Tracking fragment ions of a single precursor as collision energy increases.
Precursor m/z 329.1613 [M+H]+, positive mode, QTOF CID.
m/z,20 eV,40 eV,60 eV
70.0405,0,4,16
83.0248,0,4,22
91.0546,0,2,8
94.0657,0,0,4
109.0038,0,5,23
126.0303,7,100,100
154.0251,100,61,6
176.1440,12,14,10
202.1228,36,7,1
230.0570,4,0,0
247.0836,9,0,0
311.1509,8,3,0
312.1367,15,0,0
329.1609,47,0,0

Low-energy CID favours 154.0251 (C5H4N3O3+), whereas high-energy CID favours 126.0303 (C4H4N3O2+).
1. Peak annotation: 312.1367 C17H18N3O3+; 202.1228 C13H16NO+; 176.1440 C12H18N+; 154.0251 C5H4N3O3+; 126.0303 C4H4N3O2+; 109.0038 C4HN2O2+; 83.0248 C3H3N2O+
2. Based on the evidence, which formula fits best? C17H20N4O3
3. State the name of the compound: 5-amino-N-(3-cyclohexylphenyl)-2,6-dioxo-1,2,3,6-tetrahydropyrimidine-4-carboxamide
4. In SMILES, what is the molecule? Nc1c(C(=O)Nc2cccc(C3CCCCC3)c2)[nH]c(=O)[nH]c1=O
